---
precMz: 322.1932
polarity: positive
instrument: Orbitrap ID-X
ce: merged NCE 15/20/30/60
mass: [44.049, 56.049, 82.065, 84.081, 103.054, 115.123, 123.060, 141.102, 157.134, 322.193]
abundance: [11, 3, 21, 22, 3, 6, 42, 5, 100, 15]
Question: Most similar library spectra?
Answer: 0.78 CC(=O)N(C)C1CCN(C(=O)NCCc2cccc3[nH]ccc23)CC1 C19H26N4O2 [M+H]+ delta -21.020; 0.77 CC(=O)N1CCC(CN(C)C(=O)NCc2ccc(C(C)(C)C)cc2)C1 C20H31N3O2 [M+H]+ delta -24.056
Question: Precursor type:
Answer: [M+H]+
Question: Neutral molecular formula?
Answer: C17H24FN3O2
Question: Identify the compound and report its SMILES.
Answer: CC(=O)N1CCC(CN(C)C(=O)NCc2ccc(F)c(C)c2)C1
